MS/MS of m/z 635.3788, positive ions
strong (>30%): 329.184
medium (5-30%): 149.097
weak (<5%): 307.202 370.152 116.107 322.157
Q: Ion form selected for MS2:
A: [2M+Na]+
Q: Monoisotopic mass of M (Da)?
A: 306.1943
Q: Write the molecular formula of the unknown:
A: C17H26N2O3
Q: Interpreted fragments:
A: 329.184 C17H26N2NaO3+; 149.097 C10H13O+
Q: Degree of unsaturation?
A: 6
Q: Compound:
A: 1-[1-(4-ethoxyphenyl)ethyl]-3-[(2-hydroxycyclopentyl)methyl]urea
Q: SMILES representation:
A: CCOc1ccc(C(C)NC(=O)NCC2CCCC2O)cc1
Q: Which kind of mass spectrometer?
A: Bruker timsTOF Pro 2
Q: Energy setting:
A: 40 eV
Q: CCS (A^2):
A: 254.7
